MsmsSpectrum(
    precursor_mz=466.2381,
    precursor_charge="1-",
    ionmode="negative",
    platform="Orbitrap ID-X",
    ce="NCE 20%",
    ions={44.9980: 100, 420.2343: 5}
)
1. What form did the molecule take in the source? [M+HCOO]-
2. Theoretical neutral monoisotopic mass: 421.2399
3. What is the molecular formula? C22H35N3O3S
4. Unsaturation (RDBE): 7
5. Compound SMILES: CC1CCN(C(CNC(=O)c2ccc3c(c2)CCCN3S(C)(=O)=O)C(C)C)CC1
